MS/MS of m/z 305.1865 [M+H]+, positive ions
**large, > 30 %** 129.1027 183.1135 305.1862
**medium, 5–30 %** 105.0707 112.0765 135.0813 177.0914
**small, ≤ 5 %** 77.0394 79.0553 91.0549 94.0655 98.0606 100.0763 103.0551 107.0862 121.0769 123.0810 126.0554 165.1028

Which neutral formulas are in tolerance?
C17H24N2O3 (+1.7 ppm), C15H29O4P (-3.7 ppm), C16H29ClO3 (-4.3 ppm), C12H24F4N2O2 (+6.0 ppm), C10H21FN8O2 (+6.8 ppm); 15 CHNOPSFCl formulas within 10 ppm
Formula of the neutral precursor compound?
C17H24N2O3
Parent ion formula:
C17H25N2O3+
What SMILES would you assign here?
Cc1ccc(OCCC(=O)N2CCOC3CNCC32)cc1C
Structure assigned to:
1-[(4aR,7aS)-octahydropyrrolo[3,4-b][1,4]oxazin-4-yl]-3-(3,4-dimethylphenoxy)propan-1-one
Which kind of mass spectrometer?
Bruker timsTOF Pro 2
CE:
stepped 20/40/60 eV
CCS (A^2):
172.7
